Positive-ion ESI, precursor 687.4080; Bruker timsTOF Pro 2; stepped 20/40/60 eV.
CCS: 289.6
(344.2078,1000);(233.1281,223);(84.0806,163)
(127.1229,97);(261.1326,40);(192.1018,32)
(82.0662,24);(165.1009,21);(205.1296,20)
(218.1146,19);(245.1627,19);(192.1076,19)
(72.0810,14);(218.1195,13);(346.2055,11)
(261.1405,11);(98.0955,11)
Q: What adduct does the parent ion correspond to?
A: [2M+H]+
Q: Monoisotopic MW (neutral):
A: 343.2008
Q: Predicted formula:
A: C18H25N5O2
Q: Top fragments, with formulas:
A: 344.2078 C18H26N5O2+; 84.0806 C5H10N+
Q: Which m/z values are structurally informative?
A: 84.0806 = tetrahydropyridinium (piperidine type)
Q: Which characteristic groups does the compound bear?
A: amide, secondary amine, benzene ring, piperidine
Q: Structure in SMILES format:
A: CCOc1ccc(NC(=O)c2nnn(C3CCNCC3)c2C)cc1C
